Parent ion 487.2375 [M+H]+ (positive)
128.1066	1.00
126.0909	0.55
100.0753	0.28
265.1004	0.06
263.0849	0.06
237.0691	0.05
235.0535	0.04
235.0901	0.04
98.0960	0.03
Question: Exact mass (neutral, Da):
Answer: 486.2301
Question: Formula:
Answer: C25H34N4O4S
Question: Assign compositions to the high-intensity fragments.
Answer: 265.1004 C13H17N2O2S+; 263.0849 C13H15N2O2S+; 128.1066 C7H14NO+; 126.0909 C7H12NO+; 100.0753 C5H10NO+
Question: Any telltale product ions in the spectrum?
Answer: 100.0753 = methylene-morpholinium
Question: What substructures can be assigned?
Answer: amide; methoxy; tertiary amine; thioether; benzene ring; morpholine; pyrimidine
Question: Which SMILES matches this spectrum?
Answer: n1c(SCC(=O)Nc2cc(C)ccc2OC)c2c(n(CCCN3CCOCC3)c1=O)CCCC2
Question: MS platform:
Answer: Orbitrap ID-X
Question: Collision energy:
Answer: NCE 60
